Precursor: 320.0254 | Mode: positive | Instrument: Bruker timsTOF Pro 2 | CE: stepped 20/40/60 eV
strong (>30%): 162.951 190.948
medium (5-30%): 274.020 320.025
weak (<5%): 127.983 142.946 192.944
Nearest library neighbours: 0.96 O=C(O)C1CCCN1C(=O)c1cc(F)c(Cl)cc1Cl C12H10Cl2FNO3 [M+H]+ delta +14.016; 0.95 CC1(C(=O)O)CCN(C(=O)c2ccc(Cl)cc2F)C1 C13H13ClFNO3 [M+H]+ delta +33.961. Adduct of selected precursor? [M+H]+. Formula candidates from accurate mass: C14H10ClN3O2S (-0.3 ppm), C13H12Cl2FNO3 (+0.9 ppm), C7H12F2N3O5PS (-6.9 ppm); 80 CHNOPSFCl formulas within 10 ppm. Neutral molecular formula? C13H12Cl2FNO3. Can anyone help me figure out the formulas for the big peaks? 274.020 C12H11Cl2FNO+, 190.948 C7H2Cl2FO+, 162.951 C6H2Cl2F+, 127.983 C6H2ClF+. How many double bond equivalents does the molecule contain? 7. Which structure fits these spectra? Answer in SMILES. CC1(C(=O)O)CCN(C(=O)c2cc(F)c(Cl)cc2Cl)C1.
